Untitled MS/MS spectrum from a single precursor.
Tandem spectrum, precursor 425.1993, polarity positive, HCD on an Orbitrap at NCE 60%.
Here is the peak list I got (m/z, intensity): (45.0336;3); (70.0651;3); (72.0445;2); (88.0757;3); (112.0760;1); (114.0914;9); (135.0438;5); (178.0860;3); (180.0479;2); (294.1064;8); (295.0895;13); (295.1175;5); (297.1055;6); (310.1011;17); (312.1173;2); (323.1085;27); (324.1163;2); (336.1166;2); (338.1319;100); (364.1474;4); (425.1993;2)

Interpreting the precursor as [M+H]+ gives M = 425.1993 - 1.0073, i.e. 424.1920 Da.
Mass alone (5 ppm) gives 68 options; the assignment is C23H28N4O2S, error -3.0 ppm, RDBE 12.
Key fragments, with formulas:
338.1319 C19H20N3OS+, loss of C4H9NO
310.1011 C17H16N3OS+, loss of C6H13NO
295.0895 C17H15N2OS+, loss of C6H14N2O
294.1064 C17H16N3S+, loss of C6H13NO2
114.0914 C6H12NO+, loss of C17H17N3OS
Substructure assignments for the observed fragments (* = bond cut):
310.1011 *N(*)c1nc(-c2ccc(OC)cc2)nc2sc3c(c12)CCCC3
295.0895 *c1nc(-c2ccc(OC)cc2)nc2sc3c(c12)CCCC3
114.0914 *CCN(CC*)CCO
Pretty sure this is COc1ccc(-c2nc(N3CCN(CCO)CC3)c3c4c(sc3n2)CCCC4)cc1 - formula checks out as C23H28N4O2S.
